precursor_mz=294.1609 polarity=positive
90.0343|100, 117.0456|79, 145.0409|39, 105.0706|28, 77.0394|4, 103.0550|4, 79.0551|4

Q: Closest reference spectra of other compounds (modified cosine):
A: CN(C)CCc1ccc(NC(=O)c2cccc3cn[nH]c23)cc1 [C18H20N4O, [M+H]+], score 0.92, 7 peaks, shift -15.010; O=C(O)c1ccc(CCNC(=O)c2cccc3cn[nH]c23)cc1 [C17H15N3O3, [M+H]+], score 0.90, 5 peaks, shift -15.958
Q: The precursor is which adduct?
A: [M+H]+
Q: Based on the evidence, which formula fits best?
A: C18H19N3O
Q: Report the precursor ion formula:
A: C18H20N3O+
Q: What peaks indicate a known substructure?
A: 77.0394 = phenyl
Q: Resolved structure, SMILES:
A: Cc1ccccc1CC(C)NC(=O)c1cccc2cn[nH]c12
Q: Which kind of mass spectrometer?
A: Bruker timsTOF Pro 2
Q: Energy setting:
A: 60 eV
Q: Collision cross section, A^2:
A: 167.4
